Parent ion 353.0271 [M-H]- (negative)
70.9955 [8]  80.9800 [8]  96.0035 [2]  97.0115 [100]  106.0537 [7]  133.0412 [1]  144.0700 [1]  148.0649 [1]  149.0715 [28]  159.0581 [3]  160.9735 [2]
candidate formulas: C14H14N2O5S2 (-0.1 ppm), C14H6N6O6 (-1.4 ppm), C13H13ClF2O7 (+7.3 ppm), C21H13Cl2F (-9.8 ppm), C20H7ClN4O (+10.0 ppm); 158 CHNOPSFCl formulas within 10 ppm
formula: C14H14N2O5S2
fragments: 149.0715 C8H9N2O-; 106.0537 C6H6N2-; 97.0115 C5H5S-; 80.9800 C4HS-
groups: carboxylic acid, amide, aniline nitrogen, sulfonamide, benzene ring, thiophene
smiles: CC(=O)Nc1ccc(NS(=O)(=O)c2cc(C)c(C(=O)O)s2)cc1
instrument: Bruker timsTOF Pro 2
collision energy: 60 eV
ccs: 178.6
